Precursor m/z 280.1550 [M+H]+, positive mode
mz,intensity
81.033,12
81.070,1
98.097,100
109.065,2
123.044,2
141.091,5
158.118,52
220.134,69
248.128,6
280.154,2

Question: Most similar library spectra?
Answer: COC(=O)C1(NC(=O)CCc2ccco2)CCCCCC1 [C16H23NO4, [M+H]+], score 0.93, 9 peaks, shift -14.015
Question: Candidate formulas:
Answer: C12H22FNO5 (-1.7 ppm), C15H21NO4 (+2.4 ppm), C13H26FNS2 (-4.8 ppm), C9H22N5O3P (+6.1 ppm); 14 CHNOPSFCl formulas within 10 ppm
Question: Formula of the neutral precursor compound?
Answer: C15H21NO4
Question: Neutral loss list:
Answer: CH4O (methanol) to 248.128
Question: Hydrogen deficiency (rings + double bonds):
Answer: 6
Question: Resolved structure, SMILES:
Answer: COC(=O)C1(NC(=O)CCc2ccco2)CCCCC1
Question: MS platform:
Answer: Bruker timsTOF Pro 2
Question: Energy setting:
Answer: 20 eV
Question: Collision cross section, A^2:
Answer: 158.5
